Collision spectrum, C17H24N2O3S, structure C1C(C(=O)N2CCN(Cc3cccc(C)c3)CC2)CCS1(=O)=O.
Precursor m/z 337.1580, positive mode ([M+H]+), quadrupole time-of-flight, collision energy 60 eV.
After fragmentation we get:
INTENSE (above 30% of base peak) | 105.070
MODERATE (5-30%) | 77.039,79.054,103.054
CCS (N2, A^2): 172.3
